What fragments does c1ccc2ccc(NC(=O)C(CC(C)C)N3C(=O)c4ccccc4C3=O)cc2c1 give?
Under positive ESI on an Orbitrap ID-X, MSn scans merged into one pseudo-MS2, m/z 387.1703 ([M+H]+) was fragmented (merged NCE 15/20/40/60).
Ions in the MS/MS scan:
m/e|rel. int.|ion
160.0392|100|C9H6NO2+
216.1021|81|C13H14NO2+
133.0283|22|C8H5O2+
77.0385|18|C6H5+
105.0334|14|C7H5O+
130.0287|13|C8H4NO+
51.0229|10|
95.0491|10|C6H7O+
148.0392|6|C8H6NO2+
69.0697|6|C5H9+
387.1706|6|C24H23N2O3+
174.0550|4|C10H8NO2+
130.0399|4|
41.0386|4|C3H5+
147.0439|3|
104.0256|3|C7H4O+
105.0446|3|
